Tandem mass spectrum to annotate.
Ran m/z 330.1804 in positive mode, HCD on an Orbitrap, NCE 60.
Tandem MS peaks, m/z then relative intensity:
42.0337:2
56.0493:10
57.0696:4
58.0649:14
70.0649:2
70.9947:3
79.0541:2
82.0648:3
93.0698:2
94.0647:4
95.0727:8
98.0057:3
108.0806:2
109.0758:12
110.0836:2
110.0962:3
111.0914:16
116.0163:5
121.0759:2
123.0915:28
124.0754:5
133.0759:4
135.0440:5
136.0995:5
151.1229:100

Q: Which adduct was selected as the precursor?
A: [M+H]+
Q: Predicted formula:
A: C18H23N3O3
Q: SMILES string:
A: CCC(NC(=O)Cc1cccc(C(=O)O)c1)c1c(C)nn(C)c1C
